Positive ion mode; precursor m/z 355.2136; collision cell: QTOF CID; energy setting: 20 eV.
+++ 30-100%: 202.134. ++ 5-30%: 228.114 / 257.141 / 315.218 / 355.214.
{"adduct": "[M+H]+", "neutral_mass": "354.2056", "candidate_formulas": "C20H26N4O2 (+2.1 ppm), C16H34O6S (-3.6 ppm), C17H30ClF3N2 (+3.8 ppm), C13H23FN10O (+6.5 ppm); 39 CHNOPSFCl formulas within 10 ppm", "formula": "C20H26N4O2", "fragments": "315.218 C18H27N4O+, 257.141 C14H17N4O+, 228.114 C13H14N3O+, 202.134 C12H16N3+", "smiles": "C(=C)C1OCCC1CNC(=O)N1CCN(c2cccc3[nH]ccc23)CC1"}
